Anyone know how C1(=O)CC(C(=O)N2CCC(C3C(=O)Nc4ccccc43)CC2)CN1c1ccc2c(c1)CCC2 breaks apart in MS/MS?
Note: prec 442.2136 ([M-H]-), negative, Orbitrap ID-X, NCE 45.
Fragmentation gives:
98.0246 0.23 C4H4NO2-, 110.0246 0.07 C5H4NO2-, 131.0376 0.16 C8H5NO-, 132.0454 0.11 C8H6NO-, 158.0612 0.19 C10H8NO-, 186.0927 0.14 C12H12NO-, 198.0923 0.06 C13H12NO-, 215.1191 1.00 C13H15N2O-, 283.1456 0.12 C17H19N2O2-, 442.2152 0.10 C27H28N3O3-
